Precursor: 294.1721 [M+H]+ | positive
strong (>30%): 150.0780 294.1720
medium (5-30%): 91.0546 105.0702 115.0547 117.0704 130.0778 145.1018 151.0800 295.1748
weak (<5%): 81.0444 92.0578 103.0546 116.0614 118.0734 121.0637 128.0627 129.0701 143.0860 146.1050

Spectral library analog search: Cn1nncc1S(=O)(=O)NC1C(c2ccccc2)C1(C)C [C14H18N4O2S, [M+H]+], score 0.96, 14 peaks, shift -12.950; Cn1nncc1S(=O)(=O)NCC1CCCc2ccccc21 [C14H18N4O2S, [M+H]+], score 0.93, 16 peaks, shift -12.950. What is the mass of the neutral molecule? 293.1640. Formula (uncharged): C17H19N5. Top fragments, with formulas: 150.0780 C6H8N5+, 145.1018 C11H13+, 130.0778 C10H10+, 129.0701 C10H9+, 117.0704 C9H9+, 115.0547 C9H7+, 105.0702 C8H9+, 91.0546 C7H7+. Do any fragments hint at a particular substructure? 91.0546 = benzyl/tropylium. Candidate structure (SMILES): Cc1nnc2ccc(NC3C(c4ccccc4)C3(C)C)nn12. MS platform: Bruker timsTOF Pro 2. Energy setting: stepped 20/40/60 eV. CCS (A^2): 174.8.
